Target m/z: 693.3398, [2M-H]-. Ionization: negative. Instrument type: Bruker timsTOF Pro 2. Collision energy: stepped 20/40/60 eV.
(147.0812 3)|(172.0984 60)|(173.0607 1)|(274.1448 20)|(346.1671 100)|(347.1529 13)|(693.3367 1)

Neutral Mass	347.1733
Formula	C19H25NO5
Fragments	346.1671 C19H24NO5-; 274.1448 C16H20NO3-; 172.0984 C8H14NO3-; 147.0812 C10H11O-
Smiles	O=C(O)CCN(C(=O)CC1CCOc2ccccc21)C1CCOCC1
